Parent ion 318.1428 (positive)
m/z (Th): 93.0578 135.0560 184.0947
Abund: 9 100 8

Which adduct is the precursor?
[M+H]+
Neutral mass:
317.1351
Predicted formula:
C14H18F3N3O2
Substructures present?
alcohol, urea, pyridine, piperidine, trifluoromethyl
Please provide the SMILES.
O=C(NCc1cccnc1)N1CCC(C(O)C(F)(F)F)CC1
MS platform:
Bruker timsTOF Pro 2
Energy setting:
40 eV
CCS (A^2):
176.3
